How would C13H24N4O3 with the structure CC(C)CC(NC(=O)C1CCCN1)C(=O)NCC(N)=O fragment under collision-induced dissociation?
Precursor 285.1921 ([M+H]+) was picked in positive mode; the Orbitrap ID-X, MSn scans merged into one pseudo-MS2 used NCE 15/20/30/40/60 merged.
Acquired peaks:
(70.065 100) [C4H8N+], (183.149 35) [C10H19N2O+], (211.144 23) [C11H19N2O2+], (86.096 17) [C5H12N+], (285.193 9) [C13H25N4O3+], (188.140 7) [C8H18N3O2+]
